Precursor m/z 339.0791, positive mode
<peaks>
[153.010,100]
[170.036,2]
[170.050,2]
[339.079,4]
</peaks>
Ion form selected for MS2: [M+H]+. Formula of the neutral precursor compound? C13H15ClN6OS. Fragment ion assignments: 153.010 C8H6ClO+. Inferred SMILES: CCCn1nnc(NC(=S)NC(=O)c2ccc(C)cc2Cl)n1. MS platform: Orbitrap ID-X. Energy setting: 15% (normalized).
